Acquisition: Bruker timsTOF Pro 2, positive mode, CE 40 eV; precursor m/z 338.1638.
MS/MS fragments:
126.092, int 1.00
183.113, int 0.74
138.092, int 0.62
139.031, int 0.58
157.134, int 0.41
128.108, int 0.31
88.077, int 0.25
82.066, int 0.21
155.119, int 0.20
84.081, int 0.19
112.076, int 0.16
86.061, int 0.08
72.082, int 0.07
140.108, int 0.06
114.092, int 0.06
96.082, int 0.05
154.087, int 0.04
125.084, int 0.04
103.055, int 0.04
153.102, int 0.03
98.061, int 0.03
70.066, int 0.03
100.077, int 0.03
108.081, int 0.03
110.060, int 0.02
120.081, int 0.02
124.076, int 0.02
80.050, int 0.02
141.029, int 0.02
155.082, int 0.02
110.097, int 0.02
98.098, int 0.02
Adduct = [M+H]+
Precursor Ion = C17H25ClN3O2+
Fragments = 183.113 C9H15N2O2+, 138.092 C8H12NO+, 126.092 C7H12NO+
Formula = C17H24ClN3O2
Groups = tertiary amine, urea, benzene ring, piperidine, morpholine, aryl chloride
Smiles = Cc1ccc(Cl)cc1CNC(=O)N1CCC2OCCN(C)C2C1
